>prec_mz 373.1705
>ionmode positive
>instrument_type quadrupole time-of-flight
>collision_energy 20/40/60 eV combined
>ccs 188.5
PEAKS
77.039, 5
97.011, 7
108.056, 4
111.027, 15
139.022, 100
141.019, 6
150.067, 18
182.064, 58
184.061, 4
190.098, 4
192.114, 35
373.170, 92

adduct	[M+H]+
formula	C19H24N4O2S
groups	amide; morpholine; pyrrolidine; thiophene; pyrimidine
name	4-(3-ethylthiophene-2-carbonyl)-2-[2-(pyrrolidin-1-yl)pyrimidin-4-yl]morpholine
smiles	CCc1ccsc1C(=O)N1CCOC(c2ccnc(N3CCCC3)n2)C1
